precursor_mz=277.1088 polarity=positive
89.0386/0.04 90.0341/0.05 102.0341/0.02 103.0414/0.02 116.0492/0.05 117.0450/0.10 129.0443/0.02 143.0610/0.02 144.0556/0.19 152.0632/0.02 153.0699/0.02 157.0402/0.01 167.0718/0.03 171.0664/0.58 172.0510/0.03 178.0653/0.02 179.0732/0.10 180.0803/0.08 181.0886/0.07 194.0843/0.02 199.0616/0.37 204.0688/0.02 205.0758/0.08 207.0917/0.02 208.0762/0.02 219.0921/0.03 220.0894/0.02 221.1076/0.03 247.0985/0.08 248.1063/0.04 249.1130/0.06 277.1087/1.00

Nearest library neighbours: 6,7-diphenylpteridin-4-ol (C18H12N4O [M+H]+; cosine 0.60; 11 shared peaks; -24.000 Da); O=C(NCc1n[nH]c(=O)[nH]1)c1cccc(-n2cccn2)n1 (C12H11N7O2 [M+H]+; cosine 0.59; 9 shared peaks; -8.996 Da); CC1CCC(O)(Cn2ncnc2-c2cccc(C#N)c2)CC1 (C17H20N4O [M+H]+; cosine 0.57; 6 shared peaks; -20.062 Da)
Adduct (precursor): [M+H-CH3OH]+
Neutral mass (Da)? 308.1273
Formula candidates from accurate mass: C17H16N4O2 (+1.3 ppm), C10H13FN10O (+6.3 ppm), C11H21ClN4O4 (+8.5 ppm); 36 CHNOPSFCl formulas within 10 ppm
Determine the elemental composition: C17H16N4O2
Translate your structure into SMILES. COC(C(=O)Nc1cccc(-c2nnc[nH]2)c1)c1ccccc1
MS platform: Bruker timsTOF Pro 2
CE: 20/40/60 eV combined
Collision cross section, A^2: 160.6
